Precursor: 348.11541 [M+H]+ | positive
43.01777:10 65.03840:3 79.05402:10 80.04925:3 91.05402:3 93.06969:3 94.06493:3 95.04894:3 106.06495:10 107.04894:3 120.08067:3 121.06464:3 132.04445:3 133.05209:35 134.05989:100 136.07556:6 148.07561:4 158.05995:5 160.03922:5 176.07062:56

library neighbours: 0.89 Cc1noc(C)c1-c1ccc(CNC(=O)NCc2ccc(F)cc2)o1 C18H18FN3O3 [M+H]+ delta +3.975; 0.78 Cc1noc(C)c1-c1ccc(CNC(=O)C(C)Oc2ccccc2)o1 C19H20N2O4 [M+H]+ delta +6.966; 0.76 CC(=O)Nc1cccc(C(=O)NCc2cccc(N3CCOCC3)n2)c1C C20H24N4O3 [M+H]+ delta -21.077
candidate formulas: C17H15F2N3O3 (0.0 ppm), C14H22ClN3O3S (+3.1 ppm), C20H17N3OS (-3.2 ppm); 42 CHNOPSFCl formulas within 5 ppm
formula: C17H15F2N3O3
fragments: 176.07062 C10H10NO2+, 134.05989 C8H8NO+, 133.05209 C8H7NO+, 106.06495 C7H8N+, 43.01777 C2H3O+
smiles: Cc1noc(C)c1-c1ccc(CNC(=O)Nc2c(F)cccc2F)o1
instrument: Orbitrap ID-X
collision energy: 60% (normalized)
